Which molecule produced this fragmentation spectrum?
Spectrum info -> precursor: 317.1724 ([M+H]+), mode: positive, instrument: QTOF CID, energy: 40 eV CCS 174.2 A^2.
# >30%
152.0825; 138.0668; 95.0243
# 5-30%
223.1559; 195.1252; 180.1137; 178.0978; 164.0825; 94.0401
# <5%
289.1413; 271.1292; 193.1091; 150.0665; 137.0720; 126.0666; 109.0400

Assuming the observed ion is [M+H]+, M is 317.1724 - 1.0073 = 316.1651 Da.
Elemental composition C15H20N6O2 (+1.1 ppm, RDBE 9), picked from 31 formulas within 10 ppm.
Key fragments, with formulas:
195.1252 C9H15N4O+, loss of C6H6N2O
152.0825 C7H10N3O+, loss of C8H11N3O
138.0668 C6H8N3O+, loss of C9H13N3O
95.0243 C4H3N2O+, loss of C11H18N4O
94.0401 C4H4N3+, loss of C11H17N3O2
Assigned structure CCOc1cc(C)nc(N2CCN(C(=O)c3cc[nH]n3)CC2)n1; molecular formula C15H20N6O2.
